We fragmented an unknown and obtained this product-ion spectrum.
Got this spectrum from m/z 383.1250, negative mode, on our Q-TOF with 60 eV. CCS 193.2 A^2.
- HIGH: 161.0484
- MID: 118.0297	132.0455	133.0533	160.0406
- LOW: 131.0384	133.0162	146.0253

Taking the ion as [M+HCOO]-, the neutral mass is 383.1250 - 44.9982 = 338.1268 Da.
Mass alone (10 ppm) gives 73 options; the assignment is C19H18N2O4, error +0.4 ppm, RDBE 12.
Key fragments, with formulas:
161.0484 C9H7NO2-, loss of C11H12NO4
160.0406 C9H6NO2-, loss of C11H13NO4
133.0533 C8H7NO-, loss of C12H12NO5
132.0455 C8H6NO-, loss of C12H13NO5
118.0297 C7H4NO-, loss of C13H15NO5
These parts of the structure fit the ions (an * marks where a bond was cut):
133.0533 *COc1ccc(C#N)cc1
132.0455 *COc1ccc(C#N)cc1
118.0297 *Oc1ccc(C#N)cc1
So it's N#Cc1ccc(OCC(O)COc2ccc3c(c2)CCC(=O)N3)cc1, which fits C19H18N2O4.
